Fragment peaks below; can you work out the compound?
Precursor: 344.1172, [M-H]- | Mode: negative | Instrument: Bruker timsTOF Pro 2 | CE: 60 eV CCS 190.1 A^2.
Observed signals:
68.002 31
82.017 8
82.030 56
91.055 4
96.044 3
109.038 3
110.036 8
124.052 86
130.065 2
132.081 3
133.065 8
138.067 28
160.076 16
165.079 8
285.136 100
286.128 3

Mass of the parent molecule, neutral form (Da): 345.1259
Molecular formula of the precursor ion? C16H18N5O2S-
What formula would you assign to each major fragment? 160.076 C10H10NO-, 138.067 C6H8N3O-, 133.065 C9H9O-, 96.044 C5H6NO-, 91.055 C7H7-, 82.030 C4H4NO-, 68.002 C2N2O-
Composition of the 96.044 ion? C5H6NO-
Precursor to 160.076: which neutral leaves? C6H8N4OS
What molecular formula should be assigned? C16H19N5O2S
Rings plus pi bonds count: 10
Which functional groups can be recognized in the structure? amide, tertiary amine, benzene ring, piperazine
SMILES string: Cc1ccc(C(=O)N2CCN(CC(=O)Nc3nncs3)CC2)cc1
What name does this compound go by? 2-[4-(4-methylbenzoyl)piperazin-1-yl]-N-(1,3,4-thiadiazol-2-yl)acetamide
